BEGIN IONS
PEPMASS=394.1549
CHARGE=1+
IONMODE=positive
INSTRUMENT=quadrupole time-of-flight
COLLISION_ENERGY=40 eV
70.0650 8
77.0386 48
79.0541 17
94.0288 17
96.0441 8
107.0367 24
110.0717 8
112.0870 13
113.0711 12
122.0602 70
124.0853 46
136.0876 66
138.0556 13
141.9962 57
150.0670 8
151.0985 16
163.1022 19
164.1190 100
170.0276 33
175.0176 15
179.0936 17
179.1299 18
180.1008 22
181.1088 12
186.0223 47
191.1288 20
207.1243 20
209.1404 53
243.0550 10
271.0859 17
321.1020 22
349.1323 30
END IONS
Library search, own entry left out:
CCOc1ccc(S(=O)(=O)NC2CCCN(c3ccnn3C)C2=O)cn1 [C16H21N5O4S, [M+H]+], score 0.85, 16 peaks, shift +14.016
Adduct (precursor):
[M+H]+
Formulas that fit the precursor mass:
C17H23N5O4S (+1.4 ppm), C20H25FNO4P (-7.4 ppm), C15H28F4NO2PS (-9.7 ppm), C19H27Cl2F2NO (+9.8 ppm); 118 CHNOPSFCl formulas within 10 ppm
What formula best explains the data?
C17H23N5O4S
What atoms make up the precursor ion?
C17H24N5O4S+
Fragment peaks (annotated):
164.1190 C9H14N3+, 136.0876 C7H10N3+, 122.0602 C7H8NO+
The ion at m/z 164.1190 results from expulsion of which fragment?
C8H10N2O4S
Substructure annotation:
lactam; sulfonamide; pyridine; pyrazole
Elucidated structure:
CCOc1ccc(S(=O)(=O)NC2CCCN(c3ccnn3CC)C2=O)cn1
